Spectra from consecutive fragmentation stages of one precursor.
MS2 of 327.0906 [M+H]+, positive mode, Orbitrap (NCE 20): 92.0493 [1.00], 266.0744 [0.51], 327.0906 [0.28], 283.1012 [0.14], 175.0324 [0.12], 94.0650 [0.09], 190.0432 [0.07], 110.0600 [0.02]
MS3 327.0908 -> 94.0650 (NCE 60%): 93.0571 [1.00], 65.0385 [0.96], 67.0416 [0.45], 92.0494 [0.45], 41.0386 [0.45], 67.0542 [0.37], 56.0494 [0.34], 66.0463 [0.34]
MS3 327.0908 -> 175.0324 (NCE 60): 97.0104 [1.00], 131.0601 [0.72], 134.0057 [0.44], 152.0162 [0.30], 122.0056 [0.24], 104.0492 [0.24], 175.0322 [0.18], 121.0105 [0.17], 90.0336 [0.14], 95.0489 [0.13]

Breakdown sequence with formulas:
C16H15N4O2S+ -(C10H7N3O2S)-> C6H8N+
C16H15N4O2S+ -(C7H8N2O2)-> C9H7N2S+
So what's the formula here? C16H14N4O2S
Structure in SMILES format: O=C(NCc1nccnc1-c1cccs1)OCc1cccnc1
